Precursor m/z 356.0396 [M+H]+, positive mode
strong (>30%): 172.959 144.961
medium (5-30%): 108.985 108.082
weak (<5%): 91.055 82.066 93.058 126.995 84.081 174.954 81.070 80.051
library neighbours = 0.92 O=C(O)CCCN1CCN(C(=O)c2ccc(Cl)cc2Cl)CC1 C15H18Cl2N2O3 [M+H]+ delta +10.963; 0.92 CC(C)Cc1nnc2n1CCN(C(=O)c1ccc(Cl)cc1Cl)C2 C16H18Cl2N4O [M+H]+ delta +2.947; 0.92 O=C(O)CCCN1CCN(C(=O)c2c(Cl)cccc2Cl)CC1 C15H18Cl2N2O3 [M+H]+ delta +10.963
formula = C15H15Cl2N3OS
fragments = 108.985 C4HN2S+
groups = amide, secondary amine, benzene ring, piperidine, thiazole, aryl chloride
smiles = O=C(Nc1ncc(C2CCNCC2)s1)c1cc(Cl)ccc1Cl
instrument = Bruker timsTOF Pro 2
collision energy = 60 eV
ccs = 195.6
